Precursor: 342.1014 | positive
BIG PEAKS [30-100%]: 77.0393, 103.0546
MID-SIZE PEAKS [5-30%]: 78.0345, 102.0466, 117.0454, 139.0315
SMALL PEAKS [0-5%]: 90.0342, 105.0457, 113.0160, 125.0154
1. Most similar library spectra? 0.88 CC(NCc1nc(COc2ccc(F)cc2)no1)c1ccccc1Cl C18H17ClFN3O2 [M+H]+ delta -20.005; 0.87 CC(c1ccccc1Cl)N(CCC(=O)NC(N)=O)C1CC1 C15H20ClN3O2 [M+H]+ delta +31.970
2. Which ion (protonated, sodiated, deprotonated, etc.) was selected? [M+H]+
3. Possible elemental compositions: C18H16ClN3O2 (+3.0 ppm), C11H18F3N5S2 (-4.2 ppm), C13H22ClFNO4P (-5.2 ppm), C15H16FNO7 (+8.9 ppm); 77 CHNOPSFCl formulas within 10 ppm
4. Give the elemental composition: C18H16ClN3O2
5. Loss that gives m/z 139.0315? C10H9N3O2
6. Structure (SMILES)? CN(CCc1ccc(Cl)cc1)C(=O)c1cc(-c2ccccn2)no1
7. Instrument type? Bruker timsTOF Pro 2
8. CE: 60 eV
9. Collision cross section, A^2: 172.7
